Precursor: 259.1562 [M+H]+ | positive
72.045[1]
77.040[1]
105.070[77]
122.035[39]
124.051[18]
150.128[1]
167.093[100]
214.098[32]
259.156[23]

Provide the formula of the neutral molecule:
C14H18N4O
Determine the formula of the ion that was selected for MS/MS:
C14H19N4O+
Annotated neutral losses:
C2H7N (dimethylamine or ethylamine) to 214.098
Q: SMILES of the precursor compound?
Cc1ccccc1CNc1[nH]ncc1C(=O)N(C)C
MS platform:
Bruker timsTOF Pro 2
Energy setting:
20 eV
Collision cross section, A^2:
161.9
